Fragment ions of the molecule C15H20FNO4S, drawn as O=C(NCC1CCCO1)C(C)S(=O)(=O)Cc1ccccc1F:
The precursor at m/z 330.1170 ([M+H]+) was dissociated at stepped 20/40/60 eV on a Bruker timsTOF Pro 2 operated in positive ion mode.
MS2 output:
83.030 : 0.069; 84.058 : 0.080 <C5H8O+>; 85.065 : 0.091 <C5H9O+>; 102.092 : 0.021 <C5H12NO+>; 109.045 : 1.000 <C7H6F+>; 140.108 : 0.081 <C8H14NO+>; 156.103 : 0.024 <C8H14NO2+>; 157.111 : 0.081 <C8H15NO2+>; 210.130 : 0.023; 246.061 : 0.033 <C10H13FNO3S+>; 266.156 : 0.033; 312.108 : 0.022 <C15H19FNO3S+>; 330.118 : 0.290 <C15H21FNO4S+>
CCS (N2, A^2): 169.1
